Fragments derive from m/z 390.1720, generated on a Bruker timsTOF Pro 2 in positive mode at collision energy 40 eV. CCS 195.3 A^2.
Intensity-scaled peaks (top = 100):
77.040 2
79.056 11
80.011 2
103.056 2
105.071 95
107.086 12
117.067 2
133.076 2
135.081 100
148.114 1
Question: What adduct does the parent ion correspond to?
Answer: [M+Na]+
Question: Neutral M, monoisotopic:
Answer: 367.1817
Question: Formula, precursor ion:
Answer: C19H29NNaO4S+
Question: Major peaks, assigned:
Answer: 135.081 C9H11O+; 107.086 C8H11+; 105.071 C8H9+
Question: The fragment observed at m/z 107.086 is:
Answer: C8H11+
Question: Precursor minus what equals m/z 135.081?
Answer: C10H18NNaO3S
Question: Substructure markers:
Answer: 77.040 = phenyl
Question: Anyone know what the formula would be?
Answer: C19H29NO4S
Question: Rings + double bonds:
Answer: 6
Question: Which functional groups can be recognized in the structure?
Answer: amide; methoxy; benzene ring
Question: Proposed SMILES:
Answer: COc1ccc(C)cc1CS(=O)(=O)CC(=O)N(C)C1CCCCC1C
